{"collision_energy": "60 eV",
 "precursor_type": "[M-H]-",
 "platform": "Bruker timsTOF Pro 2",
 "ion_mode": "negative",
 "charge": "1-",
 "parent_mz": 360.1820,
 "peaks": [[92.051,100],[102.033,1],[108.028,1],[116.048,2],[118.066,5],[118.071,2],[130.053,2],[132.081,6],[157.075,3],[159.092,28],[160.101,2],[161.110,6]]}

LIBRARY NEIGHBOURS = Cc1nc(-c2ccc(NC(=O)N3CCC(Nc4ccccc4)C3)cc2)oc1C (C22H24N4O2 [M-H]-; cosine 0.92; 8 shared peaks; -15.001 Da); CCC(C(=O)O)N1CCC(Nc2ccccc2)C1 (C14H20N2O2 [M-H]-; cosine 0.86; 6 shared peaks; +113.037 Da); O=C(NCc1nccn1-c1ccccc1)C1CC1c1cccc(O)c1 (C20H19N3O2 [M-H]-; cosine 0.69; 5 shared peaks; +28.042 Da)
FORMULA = C21H23N5O
SMILES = Cc1c(NC(=O)N2CCC(Nc3ccccc3)C2)cnn1-c1ccccc1
NAME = N-(5-methyl-1-phenyl-1H-pyrazol-4-yl)-3-(phenylamino)pyrrolidine-1-carboxamide
